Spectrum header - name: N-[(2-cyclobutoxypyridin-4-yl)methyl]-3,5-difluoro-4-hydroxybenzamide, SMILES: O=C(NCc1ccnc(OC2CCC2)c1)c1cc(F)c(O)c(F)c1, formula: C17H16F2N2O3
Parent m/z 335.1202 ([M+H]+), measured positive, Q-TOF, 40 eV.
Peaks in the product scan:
{80.050, 10};
{108.045, 19};
{125.071, 27};
{129.015, 3};
{157.010, 100};
{281.074, 24}
Collision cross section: 181.6
